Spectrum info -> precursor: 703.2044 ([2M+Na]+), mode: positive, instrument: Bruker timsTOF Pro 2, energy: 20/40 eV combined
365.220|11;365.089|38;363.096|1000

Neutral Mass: 340.1068
Formula: C13H19F3N2O3S
